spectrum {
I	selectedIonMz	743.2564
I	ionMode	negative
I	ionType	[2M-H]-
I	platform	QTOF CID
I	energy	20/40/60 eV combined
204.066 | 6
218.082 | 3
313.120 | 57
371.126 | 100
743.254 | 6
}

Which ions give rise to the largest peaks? 371.126 C19H19N2O6-; 313.120 C17H17N2O4-; 218.082 C12H12NO3-; 204.066 C11H10NO3-. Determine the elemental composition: C19H20N2O6. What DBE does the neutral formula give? 11. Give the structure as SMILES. O=C(O)COc1cccc(CNC(=O)C2CC(=O)N(Cc3ccco3)C2)c1.
